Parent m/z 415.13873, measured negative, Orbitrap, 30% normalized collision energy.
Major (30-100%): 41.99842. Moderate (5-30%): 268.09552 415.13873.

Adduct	[M-H]-
Candidate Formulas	C21H19F3N4O2 (0.0 ppm), C12H26Cl2N8O4 (+1.4 ppm), C11H25F4N4O6P (+2.9 ppm); 89 CHNOPSFCl formulas within 5 ppm
Formula	C21H19F3N4O2
Diagnostic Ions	41.99842 = cyanate
Smiles	O=C(NC1(c2nc(-c3ccncc3)no2)CCCCC1)c1ccc(C(F)(F)F)cc1
